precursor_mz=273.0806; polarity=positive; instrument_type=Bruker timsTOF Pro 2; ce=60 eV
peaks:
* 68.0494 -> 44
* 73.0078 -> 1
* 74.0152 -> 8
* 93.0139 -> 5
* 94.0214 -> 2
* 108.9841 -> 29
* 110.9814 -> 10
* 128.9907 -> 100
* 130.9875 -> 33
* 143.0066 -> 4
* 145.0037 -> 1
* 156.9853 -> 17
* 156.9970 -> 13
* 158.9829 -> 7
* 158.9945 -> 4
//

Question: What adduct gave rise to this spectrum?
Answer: [M+H]+
Question: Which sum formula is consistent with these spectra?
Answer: C12H14ClFN2O2
Question: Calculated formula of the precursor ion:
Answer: C12H15ClFN2O2+
Question: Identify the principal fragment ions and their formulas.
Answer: 156.9853 C7H3ClFO+; 128.9907 C6H3ClF+; 108.9841 C6H2Cl+; 74.0152 C6H2+; 68.0494 C4H6N+
Question: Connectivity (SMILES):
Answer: COC1CNCC1NC(=O)c1ccc(Cl)c(F)c1
Question: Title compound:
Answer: 4-chloro-3-fluoro-N-(4-methoxypyrrolidin-3-yl)benzamide
